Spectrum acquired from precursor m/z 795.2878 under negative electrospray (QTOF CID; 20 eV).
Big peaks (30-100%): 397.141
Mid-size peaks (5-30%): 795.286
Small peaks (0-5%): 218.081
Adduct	[2M-H]-
Formula	C21H22N2O6
Fragments	397.141 C21H21N2O6-; 218.081 C12H12NO3-
Smiles	COc1ccc(N2CC(C(=O)NCc3ccc(OC)c(C(=O)O)c3)CC2=O)cc1
